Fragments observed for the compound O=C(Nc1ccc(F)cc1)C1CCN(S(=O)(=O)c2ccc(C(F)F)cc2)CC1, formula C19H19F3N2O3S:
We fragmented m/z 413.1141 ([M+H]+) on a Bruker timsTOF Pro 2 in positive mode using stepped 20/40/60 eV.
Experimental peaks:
<5%: 112.0558 [C6H7FN+] 192.9950 222.0204 304.0643
5-30%: 82.0652 [C5H8N+] 155.0422 276.0697 413.1147 [C19H20F3N2O3S+]
>30%: 127.0360 190.9980 220.0246 274.0715 302.0661 [C13H14F2NO3S+]
CCS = 191.9
